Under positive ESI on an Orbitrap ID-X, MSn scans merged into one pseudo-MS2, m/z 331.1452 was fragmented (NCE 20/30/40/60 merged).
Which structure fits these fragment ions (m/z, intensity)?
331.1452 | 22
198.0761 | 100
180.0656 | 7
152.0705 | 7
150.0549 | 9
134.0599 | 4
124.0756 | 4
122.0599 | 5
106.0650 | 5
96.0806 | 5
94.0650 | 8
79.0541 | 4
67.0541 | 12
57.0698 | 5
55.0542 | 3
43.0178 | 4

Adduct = [M+H]+
Neutral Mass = 330.1380
Formula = C18H19FN2O3
Rdbe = 10
Groups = amide, benzene ring, aryl fluoride
Smiles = O=C(c1coc(C2CCOCC2)n1)N1CCCc2ccc(F)cc21
